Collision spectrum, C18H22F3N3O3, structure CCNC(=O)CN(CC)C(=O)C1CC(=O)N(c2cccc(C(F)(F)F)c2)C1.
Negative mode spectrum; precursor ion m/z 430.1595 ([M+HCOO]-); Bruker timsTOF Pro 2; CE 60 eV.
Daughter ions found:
• 111.033 19
• 112.041 5
• 120.026 4
• 123.033 14
• 124.041 2
• 129.103 3
• 140.073 8
• 152.071 14
• 160.038 100
• 184.038 7
• 228.064 2
• 254.042 12
